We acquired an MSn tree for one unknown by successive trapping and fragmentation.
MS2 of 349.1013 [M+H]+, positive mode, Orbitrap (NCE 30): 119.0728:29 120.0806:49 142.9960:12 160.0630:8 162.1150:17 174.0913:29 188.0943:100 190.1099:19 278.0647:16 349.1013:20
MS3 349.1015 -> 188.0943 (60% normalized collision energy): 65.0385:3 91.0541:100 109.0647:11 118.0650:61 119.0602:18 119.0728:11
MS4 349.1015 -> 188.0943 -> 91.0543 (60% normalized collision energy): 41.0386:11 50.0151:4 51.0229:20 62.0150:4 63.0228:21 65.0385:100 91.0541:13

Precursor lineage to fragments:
C17H18FN2O3S+ -(C6H6FO2S)-> C11H12N2O+ -(C4H5N2O)-> C7H7+
Formula: C17H17FN2O3S
Smiles: Cc1ccc(N2CCC(NS(=O)(=O)c3cccc(F)c3)C2=O)cc1
Name: 3-FLUORO-N-[1-(4-METHYLPHENYL)-2-OXOPYRROLIDIN-3-YL]BENZENE-1-SULFONAMIDE
